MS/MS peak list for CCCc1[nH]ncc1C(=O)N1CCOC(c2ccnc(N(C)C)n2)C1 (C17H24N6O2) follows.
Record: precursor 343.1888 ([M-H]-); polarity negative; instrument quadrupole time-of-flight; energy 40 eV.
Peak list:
109.078 999
343.189 933
148.088 917
164.083 614
178.098 457
134.072 327
177.116 239
108.031 71
CCS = 188.5
